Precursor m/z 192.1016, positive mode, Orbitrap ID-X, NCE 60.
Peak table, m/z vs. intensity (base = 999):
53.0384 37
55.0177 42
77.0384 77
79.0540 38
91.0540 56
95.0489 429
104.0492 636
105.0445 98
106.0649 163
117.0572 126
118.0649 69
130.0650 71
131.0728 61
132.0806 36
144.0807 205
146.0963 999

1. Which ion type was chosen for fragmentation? [M+H]+
2. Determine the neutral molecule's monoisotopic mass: 191.0946
3. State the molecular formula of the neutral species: C11H13NO2
4. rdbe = 6
5. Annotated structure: c1(N2CCCC2C(=O)O)ccccc1
